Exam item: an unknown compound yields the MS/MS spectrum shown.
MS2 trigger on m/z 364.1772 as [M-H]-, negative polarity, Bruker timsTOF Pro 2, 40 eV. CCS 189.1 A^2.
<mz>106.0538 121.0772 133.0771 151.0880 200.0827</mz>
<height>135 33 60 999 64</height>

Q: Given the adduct [M-H]-, what is the neutral mass? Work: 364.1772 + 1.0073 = 365.1845 Da.
Of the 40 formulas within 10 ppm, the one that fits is C20H23N5O2 (-1.9 ppm, RDBE 12).
MS2 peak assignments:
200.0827 C11H10N3O-, loss of C9H12N2O
151.0880 C8H11N2O-, loss of C12H11N3O
133.0771 C8H9N2-, loss of C12H13N3O2
121.0772 C7H9N2-, loss of C13H13N3O2
106.0538 C6H6N2-, loss of C14H16N3O2
Which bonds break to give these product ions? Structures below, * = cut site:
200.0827 *NC(=O)c1cccc(Cn2ccnc2)c1
151.0880 *C1CCCOC1c1cn[nH]c1
Formula C20H23N5O2 - structure O=C(NCC1CCCOC1c1cn[nH]c1)c1cccc(Cn2ccnc2)c1.
